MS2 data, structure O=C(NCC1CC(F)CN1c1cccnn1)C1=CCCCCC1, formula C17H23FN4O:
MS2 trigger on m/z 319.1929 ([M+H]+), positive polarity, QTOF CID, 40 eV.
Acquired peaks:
{"ms2": [[67.0544, 15, "C5H7+"], [93.0704, 7, "C7H9+"], [95.0858, 100, "C7H11+"], [96.0559, 4, "C4H6N3+"], [123.0810, 60, "C8H11O+"], [160.0875, 18, "C9H10N3+"], [180.0937, 56, "C9H11FN3+"], [197.1197, 5, "C9H14FN4+"]]}
Collision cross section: 179.1
